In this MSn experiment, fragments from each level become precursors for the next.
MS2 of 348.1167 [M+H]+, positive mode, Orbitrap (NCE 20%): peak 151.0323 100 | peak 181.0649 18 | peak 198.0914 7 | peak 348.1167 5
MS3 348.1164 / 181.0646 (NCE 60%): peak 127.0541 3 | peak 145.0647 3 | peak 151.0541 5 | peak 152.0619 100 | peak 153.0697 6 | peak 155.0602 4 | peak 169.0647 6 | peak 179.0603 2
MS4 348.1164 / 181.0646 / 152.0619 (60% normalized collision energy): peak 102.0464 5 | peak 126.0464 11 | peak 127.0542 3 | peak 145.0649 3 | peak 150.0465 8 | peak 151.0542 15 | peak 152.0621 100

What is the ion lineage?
C20H18N3OS+, minus C7H9N3S gives C13H9O+, minus CHO gives C12H8+
formula	C20H17N3OS
smiles	Cc1ccnc(NC(=S)NC(=O)c2ccc(-c3ccccc3)cc2)c1
